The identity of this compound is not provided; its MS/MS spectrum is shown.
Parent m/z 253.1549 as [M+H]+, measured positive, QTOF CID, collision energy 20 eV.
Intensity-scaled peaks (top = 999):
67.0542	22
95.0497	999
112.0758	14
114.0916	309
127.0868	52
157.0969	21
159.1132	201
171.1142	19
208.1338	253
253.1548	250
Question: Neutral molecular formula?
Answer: C13H20N2O3
Question: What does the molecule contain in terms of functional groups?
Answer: amide; methoxy; tertiary amine; pyrrolidine; furan
Question: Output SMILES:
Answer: NC(=O)C1(COC)CCCN1Cc1occc1C
Question: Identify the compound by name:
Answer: 2-(methoxymethyl)-1-[(3-methylfuran-2-yl)methyl]pyrrolidine-2-carboxamide
